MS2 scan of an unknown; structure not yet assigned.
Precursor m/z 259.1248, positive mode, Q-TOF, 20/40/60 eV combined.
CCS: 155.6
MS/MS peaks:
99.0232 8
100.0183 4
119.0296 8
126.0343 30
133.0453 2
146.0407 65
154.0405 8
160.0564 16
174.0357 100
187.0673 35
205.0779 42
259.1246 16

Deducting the [M+H]+ adduct from the precursor gives 259.1248 - 1.0073 = 258.1175 Da.
Q: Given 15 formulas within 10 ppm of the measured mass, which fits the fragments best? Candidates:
C7H17ClF2N6 +1.5 ppm, 45%
C15H15FN2O +2.6 ppm, 98%
C15H18N2S -6.0 ppm, 13%
C18H14N2 +7.1 ppm, 13%
C8H12F2N8 +8.6 ppm, 52%
Alternative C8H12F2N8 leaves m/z 174.0357 unexplained; C15H15FN2O annotates it as C10H5FNO+.
The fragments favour C15H15FN2O (+2.6 ppm; RDBE 9).
Here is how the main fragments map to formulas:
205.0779 C11H10FN2O+, loss of C4H6
187.0673 C11H8FN2+, loss of C4H8O
174.0357 C10H5FNO+, loss of C5H11N
146.0407 C9H5FN+, loss of C6H11NO
126.0343 C9H4N+, loss of C6H12FNO
With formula C15H15FN2O, the structure that explains the spectrum is CN(CC1CC1)C(=O)c1cc(F)cc2cccnc12.
